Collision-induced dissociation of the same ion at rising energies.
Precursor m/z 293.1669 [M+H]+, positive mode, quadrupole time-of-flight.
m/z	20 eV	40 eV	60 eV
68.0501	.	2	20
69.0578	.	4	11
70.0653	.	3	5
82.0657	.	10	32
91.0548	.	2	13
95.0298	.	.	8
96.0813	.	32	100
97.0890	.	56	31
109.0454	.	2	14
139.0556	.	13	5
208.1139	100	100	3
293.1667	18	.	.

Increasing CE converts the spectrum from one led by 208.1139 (C12H15FNO+) to one led by 96.0813 (C6H10N+).
FRAGMENTS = 208.1139 C12H15FNO+, 139.0556 C8H8FO+, 109.0454 C7H6F+, 97.0890 C6H11N+, 96.0813 C6H10N+, 82.0657 C5H8N+, 69.0578 C4H7N+, 68.0501 C4H6N+
FORMULA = C16H21FN2O2
SMILES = O=C(NC1CC1)C1CCCN1CCOc1ccccc1F
